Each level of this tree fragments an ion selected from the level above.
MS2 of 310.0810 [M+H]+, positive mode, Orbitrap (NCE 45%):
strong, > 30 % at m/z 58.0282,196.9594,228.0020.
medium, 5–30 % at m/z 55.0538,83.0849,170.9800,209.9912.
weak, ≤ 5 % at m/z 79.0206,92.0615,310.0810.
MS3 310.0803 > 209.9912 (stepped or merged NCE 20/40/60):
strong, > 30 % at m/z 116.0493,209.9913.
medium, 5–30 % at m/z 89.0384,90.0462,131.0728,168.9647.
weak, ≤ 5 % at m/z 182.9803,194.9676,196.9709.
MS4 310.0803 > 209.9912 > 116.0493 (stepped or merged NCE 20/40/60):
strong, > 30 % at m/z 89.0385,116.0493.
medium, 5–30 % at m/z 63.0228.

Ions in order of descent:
C15H21BrNO+ -(C6H12O)-> C9H9BrN+ -(CH3Br)-> C8H6N+
Predicted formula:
C15H20BrNO
Structural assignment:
Cc1ccc(C(=O)N(C)C2CCCCC2)cc1Br
